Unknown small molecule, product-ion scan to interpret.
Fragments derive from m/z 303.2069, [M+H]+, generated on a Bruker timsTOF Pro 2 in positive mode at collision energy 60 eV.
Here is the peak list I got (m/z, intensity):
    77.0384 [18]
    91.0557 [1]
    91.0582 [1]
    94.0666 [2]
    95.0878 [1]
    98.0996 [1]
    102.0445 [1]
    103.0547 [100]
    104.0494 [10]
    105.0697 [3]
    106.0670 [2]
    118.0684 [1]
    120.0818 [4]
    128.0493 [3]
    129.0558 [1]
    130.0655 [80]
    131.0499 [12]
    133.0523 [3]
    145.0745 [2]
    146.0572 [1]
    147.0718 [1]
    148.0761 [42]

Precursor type [M+H]+; M(neutral) = 303.2069 - 1.0073 = 302.1996 Da.
10 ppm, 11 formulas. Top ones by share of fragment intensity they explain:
C18H26N2O2 +0.6 ppm, 95%
C11H26N8S -1.6 ppm, 11%
C13H27ClN6 +3.5 ppm, 20%
C11H23FN8O +5.8 ppm, 12%
C14H22N8 +9.5 ppm, 91%
No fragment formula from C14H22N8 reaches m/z 131.0499, yet C18H26N2O2 explains it as C9H7O+.
Most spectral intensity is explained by C18H26N2O2; it sits at +0.6 ppm with RDBE 7.
Top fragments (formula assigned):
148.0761 C9H10NO+, loss of C9H17NO
131.0499 C9H7O+, loss of C9H20N2O
130.0655 C9H8N+, loss of C9H19NO2
120.0818 C8H10N+, loss of C10H17NO2
104.0494 C7H6N+, loss of C11H21NO2
103.0547 C8H7+, loss of C10H20N2O2
77.0384 C6H5+, loss of C12H22N2O2
Structure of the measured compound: 2-(2-methylcyclohexyl)-N-(2-oxo-1,2,5,6,7,8-hexahydroquinolin-5-yl)acetamide, C18H26N2O2, C1(NC(=O)CC2CCCCC2C)CCCc2[nH]c(=O)ccc21.
